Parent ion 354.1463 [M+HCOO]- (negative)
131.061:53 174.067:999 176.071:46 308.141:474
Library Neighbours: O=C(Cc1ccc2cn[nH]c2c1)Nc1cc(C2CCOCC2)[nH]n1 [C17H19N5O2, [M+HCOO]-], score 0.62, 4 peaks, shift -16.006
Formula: C18H19N3O2
Fragments: 308.141 C18H18N3O2-; 176.071 C10H10NO2-; 174.067 C9H8N3O-; 131.061 C8H7N2-
Neutral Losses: CH2O2 (formic acid from the adduct) to 308.141
Groups: alcohol, nitrile, urea, benzene ring
Smiles: N#Cc1cccc(CNC(=O)NC(CO)Cc2ccccc2)c1
Instrument: Bruker timsTOF Pro 2
Collision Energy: stepped 20/40/60 eV
Ccs: 189.6
